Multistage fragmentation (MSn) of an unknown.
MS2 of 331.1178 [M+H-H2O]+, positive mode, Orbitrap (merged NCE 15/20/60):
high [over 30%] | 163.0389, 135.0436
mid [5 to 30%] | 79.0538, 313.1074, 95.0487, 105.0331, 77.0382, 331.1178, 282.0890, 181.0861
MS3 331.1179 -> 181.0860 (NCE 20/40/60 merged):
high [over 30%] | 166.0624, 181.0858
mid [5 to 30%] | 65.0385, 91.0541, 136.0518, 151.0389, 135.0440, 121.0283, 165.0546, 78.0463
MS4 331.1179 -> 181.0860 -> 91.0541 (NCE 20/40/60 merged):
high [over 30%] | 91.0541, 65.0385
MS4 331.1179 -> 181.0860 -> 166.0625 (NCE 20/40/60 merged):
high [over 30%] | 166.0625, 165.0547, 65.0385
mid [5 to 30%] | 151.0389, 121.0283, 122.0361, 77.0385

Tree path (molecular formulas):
C18H19O6+ -(C8H6O3)-> C10H13O3+ -(C3H6O3)-> C7H7+
C18H19O6+ -(C8H6O3)-> C10H13O3+ -(CH3)-> C9H10O3+
Q: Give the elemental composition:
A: C18H20O7
Q: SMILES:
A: COc1cc(C(O)c2cc3c(cc2CO)OCO3)cc(OC)c1OC
